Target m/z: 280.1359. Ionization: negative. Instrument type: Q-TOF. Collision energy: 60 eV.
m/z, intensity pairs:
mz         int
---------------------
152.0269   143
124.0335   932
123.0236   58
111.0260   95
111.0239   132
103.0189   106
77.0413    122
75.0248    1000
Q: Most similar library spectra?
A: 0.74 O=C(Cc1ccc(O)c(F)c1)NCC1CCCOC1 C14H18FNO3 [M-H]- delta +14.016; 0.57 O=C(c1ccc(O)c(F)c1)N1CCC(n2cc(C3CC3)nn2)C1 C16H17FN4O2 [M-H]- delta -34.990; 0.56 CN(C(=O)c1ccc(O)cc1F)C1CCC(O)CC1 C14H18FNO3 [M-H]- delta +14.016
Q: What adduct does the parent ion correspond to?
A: [M-H]-
Q: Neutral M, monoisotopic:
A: 281.1427
Q: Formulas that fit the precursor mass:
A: C15H20FNO3 (+1.6 ppm), C10H24ClN5S (-3.3 ppm), C9H21FN5O2P (+5.3 ppm); 16 CHNOPSFCl formulas within 10 ppm
Q: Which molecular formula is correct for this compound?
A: C15H20FNO3
Q: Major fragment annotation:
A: 124.0335 C7H5FO-, 111.0260 C6H4FO-, 103.0189 C7H3O-
Q: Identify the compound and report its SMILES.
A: CC1(C)CC(NC(=O)Cc2ccc(O)c(F)c2)CCO1
